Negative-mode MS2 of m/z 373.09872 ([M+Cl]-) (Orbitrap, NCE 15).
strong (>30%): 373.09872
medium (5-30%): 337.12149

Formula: C16H22N2O4S
Smiles: CC(C)CS(=O)(=O)C1CN(C(=O)CNC(=O)c2ccccc2)C1
